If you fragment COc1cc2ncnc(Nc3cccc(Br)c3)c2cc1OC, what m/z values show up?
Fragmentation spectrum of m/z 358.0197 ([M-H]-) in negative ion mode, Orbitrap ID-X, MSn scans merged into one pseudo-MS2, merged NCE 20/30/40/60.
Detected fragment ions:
(78.9185; 45) <Br-> | (192.0562; 4) | (220.0509; 8) | (234.0661; 3) <C14H8N3O-> | (299.9766; 39) <C13H7BrN3O-> | (311.9761; 3) <C14H7BrN3O-> | (313.9919; 4) <C14H9BrN3O-> | (327.9713; 24) <C14H7BrN3O2-> | (341.9868; 20) <C15H9BrN3O2-> | (342.9946; 70) <C15H10BrN3O2-> | (358.0181; 100) <C16H13BrN3O2->
